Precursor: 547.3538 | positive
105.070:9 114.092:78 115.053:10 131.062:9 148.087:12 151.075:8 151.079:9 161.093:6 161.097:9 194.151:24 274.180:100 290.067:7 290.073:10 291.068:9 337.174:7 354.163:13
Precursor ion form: [2M+H]+. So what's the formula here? C17H23NO2. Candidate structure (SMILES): CC1(C)CC1C(=O)NC1(c2ccccc2)CCOCC1. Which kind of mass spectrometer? Bruker timsTOF Pro 2. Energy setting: 20/40/60 eV combined. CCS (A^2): 241.8.
